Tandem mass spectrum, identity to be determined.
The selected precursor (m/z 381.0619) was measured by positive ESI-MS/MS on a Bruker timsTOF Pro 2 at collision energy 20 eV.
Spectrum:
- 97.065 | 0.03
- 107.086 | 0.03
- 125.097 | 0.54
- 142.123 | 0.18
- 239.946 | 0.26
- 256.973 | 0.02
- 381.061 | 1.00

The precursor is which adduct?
[M+H]+
Calc. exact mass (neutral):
380.0536
Give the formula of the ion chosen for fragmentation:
C17H19BrFN2O2+
To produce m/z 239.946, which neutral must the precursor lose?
C8H15NO
Formula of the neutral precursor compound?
C17H18BrFN2O2
Substructures:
amide, benzene ring, indole, aryl fluoride, aryl bromide
Tentative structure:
C1(C)(C)C(NC(=O)c2cc3c(F)cc(Br)cc3[nH]2)C2CCOC21
